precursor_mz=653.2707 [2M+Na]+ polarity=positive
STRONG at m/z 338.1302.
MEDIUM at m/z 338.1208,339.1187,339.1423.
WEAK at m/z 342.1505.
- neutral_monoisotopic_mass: 315.1405
- Which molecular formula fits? C17H21N3OS
- MS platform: Bruker timsTOF Pro 2
- Energy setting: 20/40 eV combined
